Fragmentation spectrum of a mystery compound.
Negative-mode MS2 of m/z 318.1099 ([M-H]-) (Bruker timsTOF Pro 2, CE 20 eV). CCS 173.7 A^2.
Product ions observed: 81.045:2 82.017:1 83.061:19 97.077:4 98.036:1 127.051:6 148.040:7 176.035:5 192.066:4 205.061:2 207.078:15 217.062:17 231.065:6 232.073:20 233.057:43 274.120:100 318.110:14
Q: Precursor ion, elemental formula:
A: C15H16N3O5-
Q: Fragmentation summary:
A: 274.120 C14H16N3O3-; 232.073 C11H10N3O3-; 148.040 C8H6NO2-; 127.051 C5H7N2O2-; 83.061 C4H7N2-
Q: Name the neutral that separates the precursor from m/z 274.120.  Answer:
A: CO2
Q: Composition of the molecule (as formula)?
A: C15H17N3O5
Q: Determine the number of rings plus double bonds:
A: 9
Q: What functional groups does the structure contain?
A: amide; benzene ring
Q: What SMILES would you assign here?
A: c12ccc(CNC(=O)Cn3c(C(C)C)noc3=O)cc1OCO2
